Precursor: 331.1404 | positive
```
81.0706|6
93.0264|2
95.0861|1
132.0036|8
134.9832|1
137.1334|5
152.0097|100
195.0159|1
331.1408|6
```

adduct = [M+H]+
neutral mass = 330.1326
formula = C14H20F2N4OS
smiles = CC1(C)C2CCC1(C)C(NC(=O)Nc1nnc(C(F)F)s1)C2
instrument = Bruker timsTOF Pro 2
collision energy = 20/40/60 eV combined
ccs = 181.6
